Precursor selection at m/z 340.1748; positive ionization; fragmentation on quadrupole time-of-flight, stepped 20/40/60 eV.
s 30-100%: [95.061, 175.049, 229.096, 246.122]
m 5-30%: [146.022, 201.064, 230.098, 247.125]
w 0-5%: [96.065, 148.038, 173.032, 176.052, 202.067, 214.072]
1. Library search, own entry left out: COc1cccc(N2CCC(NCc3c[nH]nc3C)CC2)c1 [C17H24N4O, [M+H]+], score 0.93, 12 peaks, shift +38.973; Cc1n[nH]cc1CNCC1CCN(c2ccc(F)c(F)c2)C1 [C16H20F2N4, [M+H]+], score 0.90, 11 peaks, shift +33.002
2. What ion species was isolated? [M+H]+
3. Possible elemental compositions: C16H20F3N5 (+1.3 ppm), C13H21N7O4 (+6.0 ppm), C10H23ClFN9O (-6.7 ppm), C15H22FN5O3 (-9.3 ppm); 34 CHNOPSFCl formulas within 10 ppm
4. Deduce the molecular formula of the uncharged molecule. C16H20F3N5
5. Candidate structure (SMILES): Cc1n[nH]cc1CNC1CCN(c2ccc(C(F)(F)F)cn2)CC1
